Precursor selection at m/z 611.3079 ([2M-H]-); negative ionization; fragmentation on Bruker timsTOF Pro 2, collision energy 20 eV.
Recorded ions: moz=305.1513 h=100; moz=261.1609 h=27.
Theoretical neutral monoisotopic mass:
306.1580
Give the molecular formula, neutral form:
C16H22N2O4
What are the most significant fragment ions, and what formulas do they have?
305.1513 C16H21N2O4-, 261.1609 C15H21N2O2-
Q: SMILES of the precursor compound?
C1CN(c2ccccc2OC)CCC1NC(=O)C(C)C(=O)O
Name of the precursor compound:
2-{[1-(2-methoxyphenyl)piperidin-4-yl]carbamoyl}-2-methylacetic acid
